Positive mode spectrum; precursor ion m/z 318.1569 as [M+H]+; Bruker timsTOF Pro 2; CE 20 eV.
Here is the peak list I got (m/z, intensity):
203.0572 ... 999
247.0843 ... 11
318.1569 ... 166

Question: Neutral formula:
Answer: C15H19N5O3
Question: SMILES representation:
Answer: CCC1CN(C(=O)c2cnn(-c3ccc(=O)[nH]n3)c2C)CCO1
Question: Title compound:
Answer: 6-[4-(2-ethylmorpholine-4-carbonyl)-5-methyl-1H-pyrazol-1-yl]-2,3-dihydropyridazin-3-one
